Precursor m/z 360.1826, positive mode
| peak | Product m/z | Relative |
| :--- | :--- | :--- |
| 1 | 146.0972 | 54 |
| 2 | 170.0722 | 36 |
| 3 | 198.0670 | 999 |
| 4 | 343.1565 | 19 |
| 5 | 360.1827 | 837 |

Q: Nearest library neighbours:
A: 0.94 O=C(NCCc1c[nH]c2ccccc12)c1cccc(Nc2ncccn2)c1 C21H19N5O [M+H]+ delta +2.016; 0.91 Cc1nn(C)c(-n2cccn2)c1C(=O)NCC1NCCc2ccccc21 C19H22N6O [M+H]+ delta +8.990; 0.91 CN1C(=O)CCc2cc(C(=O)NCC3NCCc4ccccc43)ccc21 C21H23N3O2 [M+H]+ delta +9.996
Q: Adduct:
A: [M+H]+
Q: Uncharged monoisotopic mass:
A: 359.1746
Q: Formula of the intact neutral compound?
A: C21H21N5O
Q: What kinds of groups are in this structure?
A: amide, primary amine, aniline nitrogen, benzene ring, pyrrolidine
Q: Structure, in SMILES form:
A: NC1CN(C(=O)c2cccc(Nc3cnccn3)c2)CC1c1ccccc1
Q: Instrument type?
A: Bruker timsTOF Pro 2
Q: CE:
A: 20 eV
Q: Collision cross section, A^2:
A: 189.6
